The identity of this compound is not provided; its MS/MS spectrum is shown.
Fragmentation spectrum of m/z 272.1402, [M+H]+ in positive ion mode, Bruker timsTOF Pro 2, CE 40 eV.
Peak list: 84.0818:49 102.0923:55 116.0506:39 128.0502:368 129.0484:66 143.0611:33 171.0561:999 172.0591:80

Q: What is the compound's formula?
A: C15H17N3O2
Q: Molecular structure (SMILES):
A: c1ccc2c(N)c(C(=O)N3CCC(O)C3C)cnc2c1
